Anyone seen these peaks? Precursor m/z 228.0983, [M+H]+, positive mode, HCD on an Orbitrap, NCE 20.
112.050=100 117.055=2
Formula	C9H13N3O4
Fragments	112.050 C4H6N3O+
Class	Nucleosides, nucleotides, and analogues > Pyrimidine nucleosides > Pyrimidine 2-deoxyribonucleosides
Smiles	Nc1ccn(C2CC(O)C(CO)O2)c(=O)n1
